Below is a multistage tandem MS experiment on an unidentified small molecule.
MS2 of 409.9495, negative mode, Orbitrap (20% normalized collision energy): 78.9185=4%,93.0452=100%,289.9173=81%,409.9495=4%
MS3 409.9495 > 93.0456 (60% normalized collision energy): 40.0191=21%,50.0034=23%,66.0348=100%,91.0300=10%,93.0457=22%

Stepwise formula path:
C15H14Br2N3O- -(C10H9Br2NO)-> C5H5N2-
What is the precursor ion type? [M-H]-. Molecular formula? C15H15Br2N3O. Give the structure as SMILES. CC(C)c1cc(Br)c(NC(=O)Nc2cccnc2)c(Br)c1.
